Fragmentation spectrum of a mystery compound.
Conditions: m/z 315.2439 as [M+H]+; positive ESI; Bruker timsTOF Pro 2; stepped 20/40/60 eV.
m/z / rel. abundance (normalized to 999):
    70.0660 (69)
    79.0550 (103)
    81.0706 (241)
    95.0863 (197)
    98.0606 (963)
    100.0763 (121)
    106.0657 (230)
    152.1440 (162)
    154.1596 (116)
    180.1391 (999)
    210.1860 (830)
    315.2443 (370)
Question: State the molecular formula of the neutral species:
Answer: C20H30N2O
Question: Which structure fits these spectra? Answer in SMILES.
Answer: CC(C(=O)N1CCCC1CC1CCCC1)C(N)c1ccccc1
Question: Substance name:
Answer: 3-amino-1-[2-(cyclopentylmethyl)pyrrolidin-1-yl]-2-methyl-3-phenylpropan-1-one
